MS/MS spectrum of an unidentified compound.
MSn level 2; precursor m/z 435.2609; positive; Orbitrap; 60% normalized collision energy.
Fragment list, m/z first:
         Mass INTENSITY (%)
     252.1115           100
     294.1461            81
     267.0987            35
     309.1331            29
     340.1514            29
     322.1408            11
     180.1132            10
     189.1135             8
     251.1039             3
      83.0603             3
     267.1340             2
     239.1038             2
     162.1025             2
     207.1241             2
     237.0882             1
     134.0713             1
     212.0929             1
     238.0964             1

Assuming [M+H]+, subtracting the adduct gives 435.2609 - 1.0073 = 434.2536 Da for the neutral.
Accurate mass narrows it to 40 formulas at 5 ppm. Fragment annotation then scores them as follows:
C23H30N8O -1.5 ppm, 91%
C25H33F3N2O -2.0 ppm, 83%
C21H39ClN2O5 -2.6 ppm, 83%
Peak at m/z 189.1135: consistent with C10H13N4+ from C23H30N8O, impossible for C25H33F3N2O.
best_formula=C23H30N8O ppm_error=-1.5 rdbe=13
Fragment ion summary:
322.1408 C16H16N7O+, loss of C7H15N
309.1331 C15H15N7O+, loss of C8H16N
294.1461 C15H16N7+, loss of C8H15NO
189.1135 C10H13N4+, loss of C13H18N4O
Conclusion: Ribociclib, C23H30N8O, CN(C)C(=O)c1cc2cnc(Nc3ccc(N4CCNCC4)cn3)nc2n1C1CCCC1.
Class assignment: Organoheterocyclic compounds > Diazinanes > Piperazines
